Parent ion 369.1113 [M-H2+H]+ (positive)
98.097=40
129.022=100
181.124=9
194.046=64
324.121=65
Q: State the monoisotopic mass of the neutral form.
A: 370.1197
Q: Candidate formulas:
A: C19H19ClN4O2 (+0.1 ppm), C14H24FO8P (+1.1 ppm), C16H23Cl2F3N2 (+1.7 ppm), C12H24ClFN6S2 (+5.5 ppm); 118 CHNOPSFCl formulas within 10 ppm
Q: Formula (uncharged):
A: C19H19ClN4O2
Q: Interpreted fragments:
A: 129.022 C5H6ClN2+
Q: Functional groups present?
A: urea; benzene ring; pyridine; piperazine; furan; aryl chloride
Q: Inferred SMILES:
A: O=C(NCc1cc2ccccc2o1)N1CCN(c2ccc(Cl)cn2)CC1
Q: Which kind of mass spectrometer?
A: Bruker timsTOF Pro 2
Q: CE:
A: 20/40 eV combined
Q: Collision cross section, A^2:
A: 192.7
